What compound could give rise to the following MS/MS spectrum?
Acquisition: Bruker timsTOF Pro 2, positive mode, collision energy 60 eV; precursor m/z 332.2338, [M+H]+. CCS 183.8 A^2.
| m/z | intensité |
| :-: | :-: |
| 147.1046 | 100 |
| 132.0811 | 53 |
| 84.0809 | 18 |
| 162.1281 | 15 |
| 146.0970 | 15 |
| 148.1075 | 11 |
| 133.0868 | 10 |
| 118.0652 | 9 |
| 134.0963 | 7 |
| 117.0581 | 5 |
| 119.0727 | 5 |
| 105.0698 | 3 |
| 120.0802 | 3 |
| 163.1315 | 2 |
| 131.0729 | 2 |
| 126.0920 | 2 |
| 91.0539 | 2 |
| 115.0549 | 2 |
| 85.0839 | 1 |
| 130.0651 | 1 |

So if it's [M+H]+, the molecule itself is 332.2338 - 1.0073 = 331.2265 Da.
With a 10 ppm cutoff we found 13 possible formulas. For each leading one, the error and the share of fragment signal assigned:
C19H29N3O2 +1.6 ppm, 96%
C12H26FN9O +6.3 ppm, 66%
C17H28F3N3 +9.0 ppm, 62%
C14H27F2N7 -9.3 ppm, 65%
C15H25N9 +9.8 ppm, 90%
Most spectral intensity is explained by C19H29N3O2; it sits at +1.6 ppm with RDBE 7.
Fragment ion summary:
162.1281 C11H16N+, loss of C8H14N2O2
147.1046 C10H13N+, loss of C9H17N2O2
146.0970 C10H12N+, loss of C9H18N2O2
134.0963 C9H12N+, loss of C10H18N2O2
132.0811 C9H10N+, loss of C10H20N2O2
119.0727 C8H9N+, loss of C11H21N2O2
118.0652 C8H8N+, loss of C11H22N2O2
117.0581 C8H7N+, loss of C11H23N2O2
84.0809 C5H10N+, loss of C14H20N2O2; tetrahydropyridinium (piperidine type)
Verdict: N-(1-{2-[(2,5-diethylphenyl)amino]acetyl}piperidin-3-yl)acetamide, formula C19H29N3O2, SMILES CCc1ccc(CC)c(NCC(=O)N2CCCC(NC(C)=O)C2)c1.
